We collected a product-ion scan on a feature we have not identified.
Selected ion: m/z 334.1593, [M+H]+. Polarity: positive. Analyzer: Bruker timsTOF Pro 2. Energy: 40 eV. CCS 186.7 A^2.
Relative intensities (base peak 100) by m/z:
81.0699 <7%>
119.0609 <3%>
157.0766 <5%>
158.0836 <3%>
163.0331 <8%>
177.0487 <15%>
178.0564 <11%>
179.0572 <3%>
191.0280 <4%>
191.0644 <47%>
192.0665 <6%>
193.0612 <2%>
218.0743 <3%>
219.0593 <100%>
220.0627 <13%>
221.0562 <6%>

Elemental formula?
C17H23N3O2S
Deduced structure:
CCn1c(SCC(=O)NC2CCC(O)CC2)nc2ccccc21
